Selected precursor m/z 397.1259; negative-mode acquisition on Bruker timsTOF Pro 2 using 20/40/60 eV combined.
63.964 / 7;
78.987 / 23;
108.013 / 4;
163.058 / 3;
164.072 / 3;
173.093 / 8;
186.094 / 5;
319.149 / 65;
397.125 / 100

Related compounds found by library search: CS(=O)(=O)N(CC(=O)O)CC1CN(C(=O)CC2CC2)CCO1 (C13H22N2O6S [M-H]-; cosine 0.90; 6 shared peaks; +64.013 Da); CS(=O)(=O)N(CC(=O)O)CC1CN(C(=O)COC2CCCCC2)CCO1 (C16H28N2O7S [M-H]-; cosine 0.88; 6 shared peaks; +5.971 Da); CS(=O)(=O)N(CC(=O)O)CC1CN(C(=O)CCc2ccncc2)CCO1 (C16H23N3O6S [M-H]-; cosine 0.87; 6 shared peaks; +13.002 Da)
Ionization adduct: [M-H]-
Which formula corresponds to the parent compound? C15H24F2N2O6S
Any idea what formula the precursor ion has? C15H23F2N2O6S-
Annotate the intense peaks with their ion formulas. 319.149 C14H21F2N2O4-; 173.093 C7H13N2O3-; 78.987 CH3O2S-
Connectivity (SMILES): CS(=O)(=O)N(CC(=O)O)CC1CN(C(=O)C2CCC(F)(F)CC2)CCO1
